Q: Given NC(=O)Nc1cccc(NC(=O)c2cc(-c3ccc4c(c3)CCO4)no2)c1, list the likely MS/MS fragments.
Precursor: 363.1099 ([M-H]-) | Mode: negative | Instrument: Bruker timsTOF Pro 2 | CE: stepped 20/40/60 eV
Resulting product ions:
Weak (≤ 5 %): m/z 131.061,174.067 [C9H8N3O-],186.056 [C11H8NO2-],346.083 [C19H12N3O4-]
Medium (5–30 %): m/z 320.106 [C18H14N3O3-]
Strong (> 30 %): m/z 133.040 [C7H5N2O-],176.047 [C8H6N3O2-],363.111 [C19H15N4O4-]
